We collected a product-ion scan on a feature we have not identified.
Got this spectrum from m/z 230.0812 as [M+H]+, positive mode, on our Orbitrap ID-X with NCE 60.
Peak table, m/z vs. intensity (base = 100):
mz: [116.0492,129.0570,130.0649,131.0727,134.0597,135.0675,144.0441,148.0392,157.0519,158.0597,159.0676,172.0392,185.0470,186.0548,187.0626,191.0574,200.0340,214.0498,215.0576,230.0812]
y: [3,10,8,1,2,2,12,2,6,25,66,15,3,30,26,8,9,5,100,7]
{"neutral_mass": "229.0739", "fragments": "215.0576 C12H9NO3+, 214.0498 C12H8NO3+, 200.0340 C11H6NO3+, 187.0626 C11H9NO2+, 186.0548 C11H8NO2+, 172.0392 C10H6NO2+, 158.0597 C10H8NO+, 157.0519 C10H7NO+", "neutral_losses": "CH3 (a methyl radical) to 215.0576", "formula": "C13H11NO3", "name": "Evolitrine", "smiles": "COc1ccc2c(OC)c3ccoc3nc2c1"}
